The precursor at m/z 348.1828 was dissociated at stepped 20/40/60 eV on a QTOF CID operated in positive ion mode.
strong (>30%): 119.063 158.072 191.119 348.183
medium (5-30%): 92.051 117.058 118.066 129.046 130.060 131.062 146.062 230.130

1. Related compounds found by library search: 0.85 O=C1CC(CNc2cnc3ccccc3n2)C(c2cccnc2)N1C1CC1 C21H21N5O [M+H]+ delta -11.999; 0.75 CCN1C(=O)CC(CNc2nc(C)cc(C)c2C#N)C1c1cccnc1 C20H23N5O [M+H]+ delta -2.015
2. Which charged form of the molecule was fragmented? [M+H]+
3. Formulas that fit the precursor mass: C14H26ClF4N3 (+1.1 ppm), C20H21N5O (+2.6 ppm), C18H31Cl2NO (-7.9 ppm); 38 CHNOPSFCl formulas within 10 ppm
4. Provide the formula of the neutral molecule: C20H21N5O
5. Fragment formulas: 191.119 C11H15N2O+, 158.072 C9H8N3+, 119.063 C7H7N2+
6. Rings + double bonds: 13
7. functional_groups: lactam; benzene ring; pyridine
8. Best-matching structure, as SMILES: CCN1C(=O)CC(CNc2cnc3ccccc3n2)C1c1cccnc1
